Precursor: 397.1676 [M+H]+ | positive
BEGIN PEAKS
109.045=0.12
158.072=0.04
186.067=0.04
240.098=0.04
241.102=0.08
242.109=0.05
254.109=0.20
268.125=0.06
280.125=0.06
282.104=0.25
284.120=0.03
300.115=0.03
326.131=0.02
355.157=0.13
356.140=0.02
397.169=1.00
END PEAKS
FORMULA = C21H21FN4O3
DIAGNOSTIC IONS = 109.045 = fluorobenzyl
SMILES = CC(=O)N1CC(OCC(=O)Nc2ccc3[nH]c(Cc4ccccc4F)nc3c2)C1
INSTRUMENT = Bruker timsTOF Pro 2
COLLISION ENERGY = 20/40/60 eV combined
CCS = 194.5
